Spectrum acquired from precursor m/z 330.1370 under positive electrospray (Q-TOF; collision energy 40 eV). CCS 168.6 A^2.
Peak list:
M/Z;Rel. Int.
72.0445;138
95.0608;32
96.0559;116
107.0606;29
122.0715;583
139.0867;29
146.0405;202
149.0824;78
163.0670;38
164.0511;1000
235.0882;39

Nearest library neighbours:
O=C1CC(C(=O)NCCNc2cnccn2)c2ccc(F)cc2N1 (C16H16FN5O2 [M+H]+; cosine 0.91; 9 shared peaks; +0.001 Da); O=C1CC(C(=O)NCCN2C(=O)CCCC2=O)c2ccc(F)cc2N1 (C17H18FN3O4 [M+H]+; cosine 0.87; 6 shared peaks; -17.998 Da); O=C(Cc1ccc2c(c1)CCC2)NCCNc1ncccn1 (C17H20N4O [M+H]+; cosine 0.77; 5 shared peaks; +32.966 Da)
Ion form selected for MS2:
[M+H]+
From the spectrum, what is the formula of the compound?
C16H16FN5O2
Elucidated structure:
C1(C(=O)NCCNc2ncccn2)CC(=O)Nc2cc(F)ccc21
Exam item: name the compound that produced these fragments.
7-fluoro-2-oxo-N-{2-[(pyrimidin-2-yl)amino]ethyl}-1,2,3,4-tetrahydroquinoline-4-carboxamide
